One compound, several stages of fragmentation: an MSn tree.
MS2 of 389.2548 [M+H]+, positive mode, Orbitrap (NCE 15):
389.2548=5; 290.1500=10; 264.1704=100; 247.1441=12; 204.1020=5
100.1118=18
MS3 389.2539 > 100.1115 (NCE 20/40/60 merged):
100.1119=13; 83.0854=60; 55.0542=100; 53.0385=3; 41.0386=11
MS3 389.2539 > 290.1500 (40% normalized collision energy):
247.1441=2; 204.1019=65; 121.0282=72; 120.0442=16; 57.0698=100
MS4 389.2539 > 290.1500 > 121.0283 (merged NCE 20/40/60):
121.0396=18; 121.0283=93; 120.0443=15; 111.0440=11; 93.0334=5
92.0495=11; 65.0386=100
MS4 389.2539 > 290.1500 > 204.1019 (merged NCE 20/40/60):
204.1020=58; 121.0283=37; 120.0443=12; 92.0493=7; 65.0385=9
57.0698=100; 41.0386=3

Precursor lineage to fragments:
C21H33N4O3+ -(C15H19N3O3)-> C6H14N+
C21H33N4O3+ -(C6H13N)-> C15H20N3O3+ -(C3H6N2O)-> C12H14NO2+
What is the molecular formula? C21H32N4O3. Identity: N-(2-(3-cyclohexylureido)ethyl)-4-pivalamidobenzamide. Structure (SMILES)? CC(C)(C)C(=O)Nc1ccc(C(=O)NCCNC(=O)NC2CCCCC2)cc1.
